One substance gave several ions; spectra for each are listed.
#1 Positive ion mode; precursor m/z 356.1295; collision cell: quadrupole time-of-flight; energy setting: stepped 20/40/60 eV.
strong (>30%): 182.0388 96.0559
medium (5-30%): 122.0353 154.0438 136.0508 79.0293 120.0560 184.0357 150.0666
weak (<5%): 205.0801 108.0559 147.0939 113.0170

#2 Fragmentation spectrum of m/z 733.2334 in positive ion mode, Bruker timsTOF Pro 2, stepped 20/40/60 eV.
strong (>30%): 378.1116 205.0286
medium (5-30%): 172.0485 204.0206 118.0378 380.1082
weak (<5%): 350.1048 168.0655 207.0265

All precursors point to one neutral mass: 355.1222 from 356.1295 as [M+H]+; 355.1221 from 733.2334 as [2M+Na]+.
formula: C16H17N7OS
fragments: from the [2M+Na]+ precursor, 378.1116 C16H17N7NaOS+; 204.0206 C7H7N3NaOS+; 172.0485 C7H7N3NaO+; 118.0378 C4H5N3Na+
smiles: Cc1ccc(-n2nnnc2SC(C)C(=O)Nc2ncccn2)c(C)c1
